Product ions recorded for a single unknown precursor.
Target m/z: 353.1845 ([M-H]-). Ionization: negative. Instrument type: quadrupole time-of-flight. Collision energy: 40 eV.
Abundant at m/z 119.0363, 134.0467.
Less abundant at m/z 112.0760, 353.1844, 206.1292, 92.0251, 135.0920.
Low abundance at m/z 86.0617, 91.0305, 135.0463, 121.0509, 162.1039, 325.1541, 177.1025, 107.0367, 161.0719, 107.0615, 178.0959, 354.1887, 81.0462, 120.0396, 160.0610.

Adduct [M-H]- -> M = 353.1845 + 1.0073 = 354.1918 Da
Formula: C17H22N8O, +0.3 ppm, RDBE 11 (one of 43 candidates at 10 ppm).
With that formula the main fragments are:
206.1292 C11H16N3O-, loss of C6H5N5
135.0920 C8H11N2-, loss of C9H10N6O
134.0467 C5H4N5-, loss of C12H17N3O
119.0363 C5H3N4-, loss of C12H18N4O
112.0760 C6H10NO-, loss of C11H11N7
91.0305 C5H3N2-, loss of C12H18N6O
86.0617 C4H8NO-, loss of C13H13N7
Substructures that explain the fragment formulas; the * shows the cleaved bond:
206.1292 *C1CCC(=O)N(CC)C1c1cnn(C)c1
134.0467 *Nc1ccc2nncn2n1
119.0363 *c1ccc2nncn2n1
91.0305 *C(*)c1cnn(C)c1
ID: CCN1C(=O)CCC(CNc2ccc3nncn3n2)C1c1cnn(C)c1  FORMULA: C17H22N8O
No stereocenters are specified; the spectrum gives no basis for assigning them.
